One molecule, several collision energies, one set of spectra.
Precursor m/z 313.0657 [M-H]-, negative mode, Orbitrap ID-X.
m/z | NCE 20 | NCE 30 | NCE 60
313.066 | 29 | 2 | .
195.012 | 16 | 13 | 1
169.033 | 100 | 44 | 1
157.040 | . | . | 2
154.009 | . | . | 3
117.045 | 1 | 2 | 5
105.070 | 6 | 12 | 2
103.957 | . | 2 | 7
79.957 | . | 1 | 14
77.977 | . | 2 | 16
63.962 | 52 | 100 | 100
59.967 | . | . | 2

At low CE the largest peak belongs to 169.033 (C8H9O2S-); by high CE, 63.962 (O2S-) is largest.
Formula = C16H14N2O3S
Smiles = N#Cc1ccc(NC(=O)CS(=O)(=O)Cc2ccccc2)cc1
Name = 2-(benzylsulfonyl)-N-(4-cyanophenyl)acetamide
